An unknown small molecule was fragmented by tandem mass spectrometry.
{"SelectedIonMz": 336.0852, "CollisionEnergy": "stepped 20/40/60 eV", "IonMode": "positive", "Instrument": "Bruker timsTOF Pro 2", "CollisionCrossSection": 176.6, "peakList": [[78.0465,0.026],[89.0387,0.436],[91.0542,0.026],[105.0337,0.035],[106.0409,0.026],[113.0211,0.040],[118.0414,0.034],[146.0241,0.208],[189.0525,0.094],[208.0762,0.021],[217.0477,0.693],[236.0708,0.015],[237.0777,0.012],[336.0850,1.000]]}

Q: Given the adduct [M+H-NH3]+, what is the neutral mass? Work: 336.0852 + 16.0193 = 352.1045 Da.
Entry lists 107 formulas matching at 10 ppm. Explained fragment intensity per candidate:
C12H13FN8O4 +0.3 ppm, 100%
C10H15F3N8OS +0.9 ppm, 100%
C13H17N6O4P -1.2 ppm, 100%
C17H15F3N2O3 +2.8 ppm, 100%
C15H12N8O3 +3.5 ppm, 100%
Coverage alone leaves C17H15F3N2O3 and C15H12N8O3 tied. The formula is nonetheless C17H15F3N2O3 (+2.8 ppm, RDBE 10).
Top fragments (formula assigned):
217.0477 C10H8F3O2+, loss of C7H5NO
189.0525 C9H8F3O+, loss of C8H5NO2
146.0241 C8H4NO2+, loss of C9H9F3O
118.0414 C8H6O+, loss of C9H7F3NO2
113.0211 C3H4F3O+, loss of C14H9NO2
105.0337 C7H5O+, loss of C10H8F3NO2; benzoyl
89.0387 C7H5+, loss of C10H8F3NO3
Suggested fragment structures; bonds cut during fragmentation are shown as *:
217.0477 *C(=O)c1ccc(COCC(F)(F)F)cc1
189.0525 *c1ccc(COCC(F)(F)F)cc1
146.0241 *C(=O)Nc1ccccc1C(*)=O
118.0414 *Cc1ccc(C(*)=O)cc1
Output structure N(C(=O)c1ccc(COCC(F)(F)F)cc1)c1ccccc1C(N)=O, formula C17H15F3N2O3.
